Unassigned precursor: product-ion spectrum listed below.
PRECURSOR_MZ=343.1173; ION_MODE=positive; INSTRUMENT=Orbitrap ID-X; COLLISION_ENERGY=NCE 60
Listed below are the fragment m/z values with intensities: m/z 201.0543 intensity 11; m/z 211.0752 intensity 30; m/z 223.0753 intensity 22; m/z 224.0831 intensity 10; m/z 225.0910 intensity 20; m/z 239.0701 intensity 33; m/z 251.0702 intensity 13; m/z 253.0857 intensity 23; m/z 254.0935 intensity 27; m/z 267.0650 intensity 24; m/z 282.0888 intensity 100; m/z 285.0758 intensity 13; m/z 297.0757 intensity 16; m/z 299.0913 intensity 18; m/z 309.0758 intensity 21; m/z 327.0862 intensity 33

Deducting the [M+H]+ adduct from the precursor gives 343.1173 - 1.0073 = 342.1100 Da.
42 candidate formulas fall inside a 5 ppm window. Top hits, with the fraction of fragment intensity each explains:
C9H16F2N6O6 +0.2 ppm, 95%
C19H18O6 -0.9 ppm, 95%
C10H20FN4O6P -1.2 ppm, 98%
C13H19N4O5P +2.1 ppm, 87%
C12H15FN6O5 +3.6 ppm, 87%
Equal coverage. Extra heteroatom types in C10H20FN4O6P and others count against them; C19H18O6 stands (-0.9 ppm, RDBE 11).
Annotated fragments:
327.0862 C18H15O6+, loss of CH4
309.0758 C18H13O5+, loss of CH6O
299.0913 C17H15O5+, loss of C2H4O
282.0888 C17H14O4+, loss of C2H5O2
267.0650 C16H11O4+, loss of C3H8O2
254.0935 C16H14O3+, loss of C3H5O3
253.0857 C16H13O3+, loss of C3H6O3
Biosynthetic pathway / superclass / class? Shikimates and Phenylpropanoids; Flavonoids; Flavonols
Which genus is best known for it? Kaempferia
We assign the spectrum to Tetramethylkaempferol, formula C19H18O6, SMILES COc1ccc(-c2oc3cc(OC)cc(OC)c3c(=O)c2OC)cc1.
